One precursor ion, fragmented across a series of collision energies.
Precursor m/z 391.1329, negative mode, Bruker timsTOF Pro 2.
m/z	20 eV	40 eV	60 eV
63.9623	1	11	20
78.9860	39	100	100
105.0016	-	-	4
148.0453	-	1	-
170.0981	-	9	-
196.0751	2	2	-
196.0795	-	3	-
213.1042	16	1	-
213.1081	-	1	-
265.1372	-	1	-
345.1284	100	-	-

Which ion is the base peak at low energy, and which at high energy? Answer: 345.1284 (C18H21N2O3S-) and 78.9860 (CH3O2S-), respectively.
adduct	[M+HCOO]-
fragments	345.1284 C18H21N2O3S-, 213.1042 C13H13N2O-, 78.9860 CH3O2S-, 63.9623 O2S-
formula	C18H22N2O3S
smiles	CC(NC(=O)N1CCC(S(C)(=O)=O)C1)c1ccc2ccccc2c1
name	3-methanesulfonyl-N-[1-(naphthalen-2-yl)ethyl]pyrrolidine-1-carboxamide
